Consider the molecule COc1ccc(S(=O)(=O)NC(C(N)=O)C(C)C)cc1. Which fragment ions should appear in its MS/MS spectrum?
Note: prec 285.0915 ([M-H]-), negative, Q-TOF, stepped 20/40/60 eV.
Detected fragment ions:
# ProductMz  RelativeIntensity
92.026  5
107.037  5
107.050  11
108.021  4
155.988  6
171.012  51
186.023  11
226.053  4
240.070  3
242.036  3
285.091  100
